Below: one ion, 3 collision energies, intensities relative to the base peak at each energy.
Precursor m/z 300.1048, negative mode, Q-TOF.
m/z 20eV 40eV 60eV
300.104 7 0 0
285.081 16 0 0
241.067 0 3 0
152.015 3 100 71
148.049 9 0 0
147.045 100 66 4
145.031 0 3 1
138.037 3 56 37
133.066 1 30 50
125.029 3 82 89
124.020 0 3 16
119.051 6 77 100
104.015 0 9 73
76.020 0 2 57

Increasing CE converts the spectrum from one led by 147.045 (C9H7O2-) to one led by 119.051 (C8H7O-).
Q: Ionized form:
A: [M-H]-
Q: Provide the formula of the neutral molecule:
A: C17H16FNO3
Q: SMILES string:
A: c12ccccc1CC(C(=O)Nc1ccc(OC)c(F)c1)CO2
